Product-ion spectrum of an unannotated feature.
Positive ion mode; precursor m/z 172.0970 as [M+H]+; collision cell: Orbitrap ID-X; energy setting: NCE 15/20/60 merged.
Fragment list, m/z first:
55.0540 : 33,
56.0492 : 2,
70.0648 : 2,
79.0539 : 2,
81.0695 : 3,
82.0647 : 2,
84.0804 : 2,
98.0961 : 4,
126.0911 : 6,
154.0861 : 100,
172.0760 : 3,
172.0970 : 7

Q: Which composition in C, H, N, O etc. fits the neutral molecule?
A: C8H13NO3
Q: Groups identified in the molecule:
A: carboxylic acid; lactam
Q: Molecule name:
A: 2-(2-oxoazepan-3-yl)acetic acid
Q: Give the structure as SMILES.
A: O=C(O)CC1CCCCNC1=O
